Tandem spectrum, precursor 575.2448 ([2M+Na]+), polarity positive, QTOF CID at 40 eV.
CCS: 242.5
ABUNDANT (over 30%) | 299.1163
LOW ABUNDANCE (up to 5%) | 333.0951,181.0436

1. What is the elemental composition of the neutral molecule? C15H17FN2O2
2. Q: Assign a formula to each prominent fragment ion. 299.1163 C15H17FN2NaO2+
